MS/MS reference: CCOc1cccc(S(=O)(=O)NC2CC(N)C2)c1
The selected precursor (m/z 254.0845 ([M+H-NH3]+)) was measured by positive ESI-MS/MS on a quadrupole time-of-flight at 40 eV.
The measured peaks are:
65.040	14
77.039	100
91.055	84
92.027	26
93.035	13
93.071	3
103.055	14
121.065	81
139.077	3
